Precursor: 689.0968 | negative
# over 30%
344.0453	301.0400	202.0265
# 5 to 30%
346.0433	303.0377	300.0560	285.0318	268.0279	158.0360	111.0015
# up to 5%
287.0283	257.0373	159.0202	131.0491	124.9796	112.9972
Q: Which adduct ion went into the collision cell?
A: [2M-H]-
Q: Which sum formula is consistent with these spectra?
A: C16H12ClN3O4
Q: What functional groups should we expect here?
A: amide; methoxy; benzene ring; aryl chloride
Q: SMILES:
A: COc1ccc(Cl)cc1C(=O)Nc1cccc(-c2noc(=O)[nH]2)c1
Q: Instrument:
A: Bruker timsTOF Pro 2
Q: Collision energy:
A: 60 eV
Q: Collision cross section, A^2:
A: 246.7
